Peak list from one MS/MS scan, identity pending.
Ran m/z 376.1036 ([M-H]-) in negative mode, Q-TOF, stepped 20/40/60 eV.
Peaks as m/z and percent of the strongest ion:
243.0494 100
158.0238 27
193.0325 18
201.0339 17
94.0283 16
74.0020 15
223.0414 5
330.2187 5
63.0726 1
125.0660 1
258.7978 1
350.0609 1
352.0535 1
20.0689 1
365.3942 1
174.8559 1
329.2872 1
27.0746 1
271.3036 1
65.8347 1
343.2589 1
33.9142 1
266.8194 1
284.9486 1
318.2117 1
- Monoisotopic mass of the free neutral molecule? 377.1100
- Parent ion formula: C17H13F3N5O2-
- Formula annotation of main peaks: 243.0494 C9H6F3N4O-, 193.0325 C8H3F2N4-, 94.0283 C5H4NO-
- What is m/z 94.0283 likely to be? C5H4NO-
- What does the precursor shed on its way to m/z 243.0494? C8H7NO
- Determine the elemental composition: C17H14F3N5O2
- Rings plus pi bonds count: 12
- Groups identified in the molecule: amide, methoxy, benzene ring, pyrazole, trifluoromethyl
- Identify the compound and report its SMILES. c1cc(C)cc(NC(=O)c2cnn(-c3ccc(OC)nn3)c2C(F)(F)F)c1
